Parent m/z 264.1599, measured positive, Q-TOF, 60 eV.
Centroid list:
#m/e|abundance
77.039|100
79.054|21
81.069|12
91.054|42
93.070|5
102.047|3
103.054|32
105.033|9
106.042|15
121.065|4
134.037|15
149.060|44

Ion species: [M+H]+. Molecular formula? C15H21NO3. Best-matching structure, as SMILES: CCc1ccc(C(=O)NC2CC(O)C2(C)C)c(O)c1. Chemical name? 4-ethyl-2-hydroxy-N-(3-hydroxy-2,2-dimethylcyclobutyl)benzamide.
